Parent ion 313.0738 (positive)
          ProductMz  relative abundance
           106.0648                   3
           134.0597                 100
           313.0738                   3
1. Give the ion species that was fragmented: [M+H]+
2. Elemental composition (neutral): C17H13ClN2O2
3. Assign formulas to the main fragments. 134.0597 C8H8NO+, 106.0648 C7H8N+
4. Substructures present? carbamate, benzene ring, pyridine, aryl chloride
5. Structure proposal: c12ccc(Cl)cc1nccc2OC(=O)N(C)c1ccccc1
6. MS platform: Orbitrap ID-X
7. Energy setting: 20% (normalized)
